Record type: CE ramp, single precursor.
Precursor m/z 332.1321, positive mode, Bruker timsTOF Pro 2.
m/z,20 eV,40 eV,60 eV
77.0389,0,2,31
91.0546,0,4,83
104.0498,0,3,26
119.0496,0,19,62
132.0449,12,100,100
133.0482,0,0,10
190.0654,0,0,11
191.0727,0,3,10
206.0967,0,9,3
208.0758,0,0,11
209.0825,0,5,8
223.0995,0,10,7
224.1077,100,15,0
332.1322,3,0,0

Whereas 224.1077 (C15H14NO+) is the most intense fragment under gentle conditions, 132.0449 (C8H6NO+) prevails under harsh ones.
Adduct	[M+H]+
Fragments	224.1077 C15H14NO+, 208.0758 C14H10NO+, 190.0654 C14H8N+, 132.0449 C8H6NO+, 119.0496 C8H7O+, 104.0498 C7H6N+, 91.0546 C7H7+, 77.0389 C6H5+
Formula	C18H21NO3S
Smiles	COCCS(=O)Cc1cccc(NC(=O)c2cccc(C)c2)c1
